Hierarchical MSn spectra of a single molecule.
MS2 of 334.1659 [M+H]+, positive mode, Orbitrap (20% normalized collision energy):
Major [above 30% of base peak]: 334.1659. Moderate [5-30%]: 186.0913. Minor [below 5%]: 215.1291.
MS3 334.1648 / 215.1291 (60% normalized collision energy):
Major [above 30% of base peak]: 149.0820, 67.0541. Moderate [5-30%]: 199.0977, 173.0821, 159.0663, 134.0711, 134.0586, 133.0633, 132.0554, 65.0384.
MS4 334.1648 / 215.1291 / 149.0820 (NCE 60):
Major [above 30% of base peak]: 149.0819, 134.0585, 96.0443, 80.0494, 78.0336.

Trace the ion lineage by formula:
C19H20N5O+, minus C7H5NO gives C12H15N4+, minus C5H6 gives C7H9N4+
What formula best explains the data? C19H19N5O
Output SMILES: Cn1c(N2CCCC(c3nc4ccccc4o3)C2)nc2cccnc21
